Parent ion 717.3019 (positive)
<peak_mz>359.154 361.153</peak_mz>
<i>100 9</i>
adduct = [2M+H]+
neutral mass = 358.1463
formula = C18H22N4O2S
instrument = Bruker timsTOF Pro 2
collision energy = 20 eV
ccs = 273.8
